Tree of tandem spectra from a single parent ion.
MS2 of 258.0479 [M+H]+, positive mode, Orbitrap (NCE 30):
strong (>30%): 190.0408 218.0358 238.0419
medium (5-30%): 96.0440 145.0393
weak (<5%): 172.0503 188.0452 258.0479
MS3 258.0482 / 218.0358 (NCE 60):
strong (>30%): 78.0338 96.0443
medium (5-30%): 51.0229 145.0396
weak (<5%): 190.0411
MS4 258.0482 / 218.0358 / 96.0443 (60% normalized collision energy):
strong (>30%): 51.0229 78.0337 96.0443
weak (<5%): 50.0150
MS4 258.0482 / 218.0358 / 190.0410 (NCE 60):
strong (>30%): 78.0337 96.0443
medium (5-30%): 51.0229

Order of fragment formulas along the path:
C10H7F3N3O2+, minus F2H2 gives C10H5FN3O2+, minus CO gives C9H5FN3O+
Assigned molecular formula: C10H6F3N3O2. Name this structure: 1-(pyridin-2-yl)-5-(trifluoromethyl)-1H-pyrazole-4-carboxylic acid. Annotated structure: O=C(O)c1cnn(-c2ccccn2)c1C(F)(F)F.
